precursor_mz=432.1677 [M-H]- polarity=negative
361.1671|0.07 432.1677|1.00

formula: C23H23N5O4
smiles: Cc1ccc(-c2cc(C(=O)NCC3CCCC34NC(=O)NC4=O)c3c(C)noc3n2)cc1
instrument: Orbitrap ID-X
collision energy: 20% (normalized)
